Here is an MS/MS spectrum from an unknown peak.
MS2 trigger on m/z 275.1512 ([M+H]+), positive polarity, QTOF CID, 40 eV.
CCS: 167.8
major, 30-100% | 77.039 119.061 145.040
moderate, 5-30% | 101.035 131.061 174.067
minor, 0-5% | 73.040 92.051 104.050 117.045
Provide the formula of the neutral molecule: C14H18N4O2
Annotated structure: C(=O)(CNc1nc(-c2ccccc2)no1)NC(C)(C)C
